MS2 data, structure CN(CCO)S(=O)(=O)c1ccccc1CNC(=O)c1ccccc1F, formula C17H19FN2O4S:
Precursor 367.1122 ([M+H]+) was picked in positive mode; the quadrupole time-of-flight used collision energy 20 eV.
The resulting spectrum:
dominant [above 30% of base peak]: 123.0243, 292.0440. intermediate [5-30%]: 76.0756, 294.0415.
CCS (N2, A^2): 177.1
